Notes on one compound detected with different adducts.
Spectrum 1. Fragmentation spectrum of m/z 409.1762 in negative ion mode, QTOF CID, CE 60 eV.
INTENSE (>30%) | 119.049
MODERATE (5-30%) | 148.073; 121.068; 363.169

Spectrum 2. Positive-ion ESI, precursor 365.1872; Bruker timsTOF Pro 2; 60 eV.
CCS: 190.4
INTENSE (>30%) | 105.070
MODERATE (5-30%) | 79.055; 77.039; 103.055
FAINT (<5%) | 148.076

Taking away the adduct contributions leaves 364.1780 from 409.1762 as [M+HCOO]-, 364.1799 from 365.1872 as [M+H]+.
Give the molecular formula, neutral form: C22H24N2O3
Write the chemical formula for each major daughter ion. from the [M+H]+ precursor, 105.070 C8H9+; 103.055 C8H7+; 79.055 C6H7+; 77.039 C6H5+
2D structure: c1cc2c(cc1O)CCN(C(=O)C1CCC(=O)N1Cc1ccc(C)cc1)C2
Name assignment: 5-(6-hydroxy-1,2,3,4-tetrahydroisoquinoline-2-carbonyl)-1-[(4-methylphenyl)methyl]pyrrolidin-2-one
